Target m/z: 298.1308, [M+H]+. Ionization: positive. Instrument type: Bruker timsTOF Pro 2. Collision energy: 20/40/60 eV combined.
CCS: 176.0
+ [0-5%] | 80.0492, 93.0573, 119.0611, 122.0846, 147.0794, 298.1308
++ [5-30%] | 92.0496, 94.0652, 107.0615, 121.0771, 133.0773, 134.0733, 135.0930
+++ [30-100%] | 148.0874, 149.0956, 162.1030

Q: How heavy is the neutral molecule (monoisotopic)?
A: 297.1226
Q: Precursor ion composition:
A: C15H16N5O2+
Q: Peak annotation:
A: 162.1030 C9H12N3+, 148.0874 C8H10N3+, 133.0773 C8H9N2+
Q: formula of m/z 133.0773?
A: C8H9N2+
Q: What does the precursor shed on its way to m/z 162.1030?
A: C6H4N2O2
Q: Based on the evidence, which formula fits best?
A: C15H15N5O2
Q: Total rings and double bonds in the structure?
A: 11
Q: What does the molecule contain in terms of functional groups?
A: tertiary amine, furan, pyrimidine
Q: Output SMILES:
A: c1ccc(-c2nnc(CN3CCc4cnc(C)nc4C3)o2)o1
